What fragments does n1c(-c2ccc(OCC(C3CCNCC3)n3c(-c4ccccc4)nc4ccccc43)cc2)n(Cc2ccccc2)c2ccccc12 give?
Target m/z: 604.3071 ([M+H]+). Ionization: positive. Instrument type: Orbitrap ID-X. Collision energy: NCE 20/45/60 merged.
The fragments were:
Dominant (>30%): 91.0540 [C7H7+] | Intermediate (5-30%): 110.0962 [C7H12N+] / 195.0918 [C13H11N2+] / 301.1341 [C20H17N2O+] / 410.2230 [C27H28N3O+] | Minor (<5%): 65.0383 [C5H5+] / 82.0649 [C5H8N+] / 200.1436 / 211.0868 [C13H11N2O+] / 285.1392 [C20H17N2+] / 299.1187 [C20H15N2O+] / 604.3071 [C40H38N5O+]
